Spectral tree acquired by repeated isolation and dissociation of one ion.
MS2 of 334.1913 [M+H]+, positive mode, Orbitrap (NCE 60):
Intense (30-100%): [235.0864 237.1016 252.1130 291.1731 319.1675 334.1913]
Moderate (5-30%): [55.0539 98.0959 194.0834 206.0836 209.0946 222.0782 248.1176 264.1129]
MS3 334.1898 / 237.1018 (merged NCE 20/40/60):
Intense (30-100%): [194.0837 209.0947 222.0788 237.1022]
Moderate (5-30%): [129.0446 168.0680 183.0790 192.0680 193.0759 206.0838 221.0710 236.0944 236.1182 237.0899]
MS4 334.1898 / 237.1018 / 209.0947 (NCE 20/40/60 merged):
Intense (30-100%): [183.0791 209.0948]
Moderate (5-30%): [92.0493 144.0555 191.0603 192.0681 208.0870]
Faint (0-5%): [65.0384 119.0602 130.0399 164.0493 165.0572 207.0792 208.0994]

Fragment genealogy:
C21H24N3O+, minus C6H11N gives C15H13N2O+, minus N2 gives C15H13O+
1. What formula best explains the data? C21H23N3O
2. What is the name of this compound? 2-(4-methoxyphenyl)-4-(3-methylpiperidin-1-yl)quinazoline
3. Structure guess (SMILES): COc1ccc(-c2nc(N3CCCC(C)C3)c3ccccc3n2)cc1
